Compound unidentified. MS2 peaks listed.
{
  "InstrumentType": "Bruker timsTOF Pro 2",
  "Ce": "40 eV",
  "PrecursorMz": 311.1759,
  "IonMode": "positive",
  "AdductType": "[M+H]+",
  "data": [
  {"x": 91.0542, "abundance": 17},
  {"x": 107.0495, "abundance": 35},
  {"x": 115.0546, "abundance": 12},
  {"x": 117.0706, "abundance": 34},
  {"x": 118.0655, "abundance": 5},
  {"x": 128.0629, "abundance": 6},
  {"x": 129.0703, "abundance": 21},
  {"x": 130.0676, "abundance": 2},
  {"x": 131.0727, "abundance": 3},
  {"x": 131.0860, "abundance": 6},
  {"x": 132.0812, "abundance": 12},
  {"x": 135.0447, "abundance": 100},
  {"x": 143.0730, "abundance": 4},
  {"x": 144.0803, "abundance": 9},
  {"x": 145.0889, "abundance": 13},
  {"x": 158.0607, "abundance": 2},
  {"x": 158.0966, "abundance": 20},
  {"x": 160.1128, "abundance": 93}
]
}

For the [M+H]+ case the neutral comes to 311.1759 - 1.0073 = 310.1686 Da.
Candidates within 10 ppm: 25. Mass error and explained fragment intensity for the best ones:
C12H22N8S -0.6 ppm, 87%
C19H22N2O2 +1.6 ppm, 96%
C16H23FN2O3 -2.1 ppm, 96%
C16H26N2O2S -9.3 ppm, 96%
Fragment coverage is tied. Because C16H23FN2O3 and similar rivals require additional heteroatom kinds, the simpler C19H22N2O2 is chosen (+1.6 ppm; RDBE 10).
Main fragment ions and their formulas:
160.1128 C11H14N+, loss of C8H9NO2
135.0447 C8H7O2+, loss of C11H16N2
129.0703 C10H9+, loss of C9H14N2O2
117.0706 C9H9+, loss of C10H14N2O2
107.0495 C7H7O+, loss of C12H16N2O
Substructures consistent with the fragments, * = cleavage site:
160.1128 *C1CCN(C)C1c1ccccc1
135.0447 *Cc1ccc(C(=O)O)cc1
107.0495 *C(=O)c1ccc(*)cc1
Formula C19H22N2O2 - structure CN1CCC(NCc2ccc(C(=O)O)cc2)C1c1ccccc1.
